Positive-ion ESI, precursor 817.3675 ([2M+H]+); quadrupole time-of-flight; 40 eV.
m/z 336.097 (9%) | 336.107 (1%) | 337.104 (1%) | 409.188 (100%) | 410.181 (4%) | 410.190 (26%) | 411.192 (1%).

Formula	C22H24N4O4
Fragments	336.097 C18H14N3O4+
Smiles	CCN(CC)C(=O)c1cccc(NC(=O)c2ccc3c(=O)n(CC)c(=O)[nH]c3c2)c1
Name	N-[3-(diethylcarbamoyl)phenyl]-3-ethyl-2,4-dioxo-1,2,3,4-tetrahydroquinazoline-7-carboxamide
